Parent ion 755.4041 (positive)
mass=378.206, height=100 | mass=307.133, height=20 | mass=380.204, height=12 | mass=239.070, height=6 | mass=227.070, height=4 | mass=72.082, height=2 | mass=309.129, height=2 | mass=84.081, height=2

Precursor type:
[2M+H]+
Empirical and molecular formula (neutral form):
C19H28ClN5O
Give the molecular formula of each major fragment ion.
378.206 C19H29ClN5O+; 239.070 C10H12ClN4O+; 227.070 C9H12ClN4O+
Report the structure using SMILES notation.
C1CC(C)(N2CCCC2)CCN1C(=O)c1nc(N2CCCC2)ncc1Cl
What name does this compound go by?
5-chloro-4-[4-methyl-4-(pyrrolidin-1-yl)piperidine-1-carbonyl]-2-(pyrrolidin-1-yl)pyrimidine
Instrument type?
Bruker timsTOF Pro 2
Energy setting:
20/40/60 eV combined
CCS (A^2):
268.6
